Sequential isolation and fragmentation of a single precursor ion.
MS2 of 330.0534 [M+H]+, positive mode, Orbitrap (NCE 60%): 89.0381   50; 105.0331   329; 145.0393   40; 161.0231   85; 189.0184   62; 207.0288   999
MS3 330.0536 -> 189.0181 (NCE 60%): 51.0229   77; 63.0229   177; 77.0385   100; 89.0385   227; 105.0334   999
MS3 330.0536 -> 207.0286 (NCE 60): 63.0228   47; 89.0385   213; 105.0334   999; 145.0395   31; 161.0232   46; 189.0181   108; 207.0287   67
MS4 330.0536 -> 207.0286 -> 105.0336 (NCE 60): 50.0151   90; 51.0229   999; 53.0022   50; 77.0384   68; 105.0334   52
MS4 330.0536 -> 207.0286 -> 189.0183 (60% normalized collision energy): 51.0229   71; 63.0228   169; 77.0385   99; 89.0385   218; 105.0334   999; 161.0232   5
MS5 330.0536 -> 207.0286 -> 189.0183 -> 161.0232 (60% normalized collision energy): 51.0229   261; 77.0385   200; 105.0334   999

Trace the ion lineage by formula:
C17H13ClNO4+ -(C7H8ClN)-> C10H5O4+
Question: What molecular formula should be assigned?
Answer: C17H12ClNO4
Question: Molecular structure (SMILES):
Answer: Cc1ccc(Cl)cc1NC(=O)c1cc2ccc(O)cc2oc1=O
